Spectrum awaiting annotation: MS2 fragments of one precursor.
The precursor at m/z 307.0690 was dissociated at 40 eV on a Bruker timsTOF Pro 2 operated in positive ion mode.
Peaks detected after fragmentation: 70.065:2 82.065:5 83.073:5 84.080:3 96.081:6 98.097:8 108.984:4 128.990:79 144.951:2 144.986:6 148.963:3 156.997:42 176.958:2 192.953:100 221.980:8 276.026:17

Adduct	[M+H]+
Fragments	276.026 C11H12ClFNO2S+; 221.980 C7H6ClFNO2S+; 192.953 C6H3ClFO2S+; 128.990 C6H3ClF+; 98.097 C6H12N+; 96.081 C6H10N+; 83.073 C5H9N+; 82.065 C5H8N+
Formula	C12H16ClFN2O2S
Smiles	CNCC1CCCN1S(=O)(=O)c1cccc(Cl)c1F
